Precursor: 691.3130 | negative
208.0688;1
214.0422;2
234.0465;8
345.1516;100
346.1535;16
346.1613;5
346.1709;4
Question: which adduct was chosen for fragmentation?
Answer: [2M-H]-
Question: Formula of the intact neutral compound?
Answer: C18H20F2N4O
Question: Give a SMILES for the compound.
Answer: Cn1nc(-c2ccc(F)cc2F)cc1NC(=O)N1CCCC2(CC2)C1
Question: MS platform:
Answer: Bruker timsTOF Pro 2
Question: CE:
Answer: 60 eV
Question: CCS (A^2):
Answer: 264.6
